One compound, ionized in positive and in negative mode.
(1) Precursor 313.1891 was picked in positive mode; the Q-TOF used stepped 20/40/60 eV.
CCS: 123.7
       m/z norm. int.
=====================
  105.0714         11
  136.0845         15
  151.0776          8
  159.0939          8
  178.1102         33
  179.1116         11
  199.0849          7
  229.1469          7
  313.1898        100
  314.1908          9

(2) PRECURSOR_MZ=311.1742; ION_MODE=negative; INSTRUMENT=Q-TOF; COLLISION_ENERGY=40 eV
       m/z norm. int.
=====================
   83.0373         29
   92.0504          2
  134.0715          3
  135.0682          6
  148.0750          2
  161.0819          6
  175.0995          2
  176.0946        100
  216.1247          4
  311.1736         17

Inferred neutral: 312.1818 from 313.1891 as [M+H]+, 312.1815 from 311.1742 as [M-H]-
FORMULA	C15H20N8
FRAGMENTS	from the [M+H]+ precursor, 199.0849 C10H9N5+; 178.1102 C8H12N5+
SMILES	CCCc1cc(NC2CCc3nc(C)nn3C2)n2ncnc2n1
